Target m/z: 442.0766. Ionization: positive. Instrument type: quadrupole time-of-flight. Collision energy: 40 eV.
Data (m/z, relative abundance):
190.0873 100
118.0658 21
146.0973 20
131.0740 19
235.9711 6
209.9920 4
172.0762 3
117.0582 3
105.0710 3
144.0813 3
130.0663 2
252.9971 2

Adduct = [M+H]+
Neutral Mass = 441.0688
Precursor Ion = C21H21BrN3O3+
Fragments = 235.9711 C10H7BrNO+, 209.9920 C9H9BrN+, 190.0873 C11H12NO2+, 172.0762 C11H10NO+, 146.0973 C10H12N+, 131.0740 C9H9N+, 118.0658 C8H8N+, 117.0582 C8H7N+
Formula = C21H20BrN3O3
Rdbe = 13
Groups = amide, carbamate, benzene ring, indole, aryl bromide
Smiles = Cc1c(Br)ccc2[nH]c(C(=O)NC(C)c3cccc(N4CCOC4=O)c3)cc12
